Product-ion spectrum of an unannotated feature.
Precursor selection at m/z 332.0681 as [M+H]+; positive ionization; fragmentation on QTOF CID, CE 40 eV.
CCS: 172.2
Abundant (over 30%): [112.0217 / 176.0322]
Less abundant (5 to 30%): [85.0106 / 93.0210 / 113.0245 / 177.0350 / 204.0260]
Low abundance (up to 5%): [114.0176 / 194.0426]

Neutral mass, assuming [M+H]+: 332.0681 - 1.0073 = 331.0608 Da.
Candidates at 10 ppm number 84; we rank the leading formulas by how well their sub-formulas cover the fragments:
C13H12F3N3O2S +1.8 ppm, 100%
C9H14N7O3PS -2.5 ppm, 100%
C11H9N9O2S +2.5 ppm, 100%
C13H12F3N3O2S and C11H9N9O2S tie on the fragments. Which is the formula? C13H12F3N3O2S (+1.8 ppm, RDBE 8).
With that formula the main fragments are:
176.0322 C7H5F3NO+, loss of C6H8N2OS
112.0217 C5H6NS+, loss of C8H7F3N2O2
93.0210 C5H3NO+, loss of C8H10F3N2OS
All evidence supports C13H12F3N3O2S with the connectivity O=C(NCCc1cscn1)c1cccc(OCC(F)(F)F)n1.
